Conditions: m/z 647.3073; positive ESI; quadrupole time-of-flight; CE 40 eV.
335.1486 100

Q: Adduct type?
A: [2M+Na]+
Q: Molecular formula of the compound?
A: C17H20N4O2
Q: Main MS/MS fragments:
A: 335.1486 C17H20N4NaO2+
